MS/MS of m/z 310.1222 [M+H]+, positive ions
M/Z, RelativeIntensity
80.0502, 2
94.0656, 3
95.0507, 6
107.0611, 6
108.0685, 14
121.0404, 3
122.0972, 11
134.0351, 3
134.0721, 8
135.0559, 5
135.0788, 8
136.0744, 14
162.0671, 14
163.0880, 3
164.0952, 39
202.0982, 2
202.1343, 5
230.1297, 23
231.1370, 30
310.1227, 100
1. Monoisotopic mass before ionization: 309.1147
2. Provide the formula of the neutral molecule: C14H19N3O3S
3. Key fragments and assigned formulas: 231.1370 C13H17N3O+, 230.1297 C13H16N3O+, 202.1343 C12H16N3+, 162.0671 C8H8N3O+, 134.0721 C7H8N3+, 108.0685 C6H8N2+, 107.0611 C6H7N2+, 95.0507 C6H7O+
4. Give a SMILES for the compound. CS(=O)(=O)C1(C(=O)Nc2cnc(C3CC3)nc2)CCCC1
5. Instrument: Bruker timsTOF Pro 2
6. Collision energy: stepped 20/40/60 eV
7. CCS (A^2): 173.8
